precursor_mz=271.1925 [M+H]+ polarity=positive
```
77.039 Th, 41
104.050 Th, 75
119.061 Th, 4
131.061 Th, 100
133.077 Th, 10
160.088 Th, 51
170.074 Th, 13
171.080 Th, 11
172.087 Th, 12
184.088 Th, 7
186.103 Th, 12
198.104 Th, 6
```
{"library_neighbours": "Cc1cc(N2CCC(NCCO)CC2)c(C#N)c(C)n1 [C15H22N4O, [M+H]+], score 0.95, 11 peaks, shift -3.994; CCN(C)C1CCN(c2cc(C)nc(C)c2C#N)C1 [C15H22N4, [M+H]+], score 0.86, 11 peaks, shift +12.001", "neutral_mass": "270.1844", "candidate_formulas": "C13H23FN4O (-1.4 ppm), C16H22N4 (+2.9 ppm), C15H27ClN2 (-3.9 ppm), C10H24F2N4O2 (-5.6 ppm), C13H26N4S (-9.6 ppm); 6 CHNOPSFCl formulas within 10 ppm", "formula": "C16H22N4", "precursor_ion": "C16H23N4+", "smiles": "c1(C)nc(C)cc(N2CCC(NC3CC3)CC2)c1C#N", "name": "4-[4-(cyclopropylamino)piperidin-1-yl]-2,6-dimethylpyridine-3-carbonitrile", "instrument": "Bruker timsTOF Pro 2", "collision_energy": "60 eV"}
